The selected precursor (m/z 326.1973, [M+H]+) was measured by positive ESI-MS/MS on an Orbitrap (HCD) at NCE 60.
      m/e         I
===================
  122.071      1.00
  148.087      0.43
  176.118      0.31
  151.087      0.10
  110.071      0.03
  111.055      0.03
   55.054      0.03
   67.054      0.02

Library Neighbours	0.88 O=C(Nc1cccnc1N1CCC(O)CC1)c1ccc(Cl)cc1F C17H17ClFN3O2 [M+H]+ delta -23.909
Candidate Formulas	C18H31NS2 (+0.7 ppm), C18H23N5O (-0.7 ppm), C10H27N7O3S (+1.3 ppm), C15H32FNOS2 (-2.8 ppm); 10 CHNOPSFCl formulas within 5 ppm
Formula	C18H23N5O
Fragments	176.118 C10H14N3+; 151.087 C8H11N2O+; 148.087 C8H10N3+; 122.071 C6H8N3+; 110.071 C5H8N3+
Smiles	c1c2c(nn(C3CCN(c4nccc(C)n4)CC3)c1=O)CCCC2
